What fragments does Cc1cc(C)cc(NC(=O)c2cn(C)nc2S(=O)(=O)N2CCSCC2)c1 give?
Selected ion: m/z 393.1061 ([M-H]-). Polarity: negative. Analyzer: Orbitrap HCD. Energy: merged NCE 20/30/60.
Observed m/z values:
333.1023 100
81.0451 34
58.9955 33
228.1133 13
186.0334 11
77.9648 9
393.1062 8
63.9618 8
246.0373 4
292.0754 3
64.9696 3
120.0813 3
